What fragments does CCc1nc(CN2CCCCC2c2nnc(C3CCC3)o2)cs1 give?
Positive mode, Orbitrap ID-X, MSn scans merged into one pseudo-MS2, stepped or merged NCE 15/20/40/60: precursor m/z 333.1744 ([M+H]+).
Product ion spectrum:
large (over 30%)	44.979	70.995	126.037	209.111
medium (5 to 30%)	144.048
small (up to 5%)	56.049	333.175
